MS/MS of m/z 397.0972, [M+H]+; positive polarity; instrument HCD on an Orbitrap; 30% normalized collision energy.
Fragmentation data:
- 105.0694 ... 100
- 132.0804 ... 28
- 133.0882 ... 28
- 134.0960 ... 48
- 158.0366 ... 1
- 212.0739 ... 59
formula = C18H21ClN2O4S
smiles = COc1ccc(NC(=O)CN(CCc2ccccc2)S(C)(=O)=O)cc1Cl
